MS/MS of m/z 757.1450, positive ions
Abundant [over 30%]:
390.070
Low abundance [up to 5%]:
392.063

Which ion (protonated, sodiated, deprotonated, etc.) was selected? [2M+Na]+. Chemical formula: C19H14FN3O2S. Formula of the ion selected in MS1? C38H28F2N6NaO4S2+. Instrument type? Bruker timsTOF Pro 2. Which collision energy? 20 eV. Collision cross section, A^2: 247.0.
